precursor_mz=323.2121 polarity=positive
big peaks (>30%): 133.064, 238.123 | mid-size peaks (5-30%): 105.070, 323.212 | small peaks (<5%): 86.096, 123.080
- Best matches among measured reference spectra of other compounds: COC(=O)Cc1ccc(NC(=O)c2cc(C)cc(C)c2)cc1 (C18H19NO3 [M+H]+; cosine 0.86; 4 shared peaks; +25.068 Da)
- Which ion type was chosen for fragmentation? [M+H]+
- Determine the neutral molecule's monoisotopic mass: 322.2045
- Molecular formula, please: C21H26N2O
- Major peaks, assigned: 238.123 C16H16NO+, 133.064 C9H9O+, 105.070 C8H9+
- Degree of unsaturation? 10
- Which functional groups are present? amide, tertiary amine, benzene ring, piperidine
- Output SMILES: Cc1ccc(C(=O)Nc2ccc(CN3CCCCC3)cc2)cc1C
- Instrument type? Orbitrap ID-X
- CE: NCE 15/20/30/60 merged
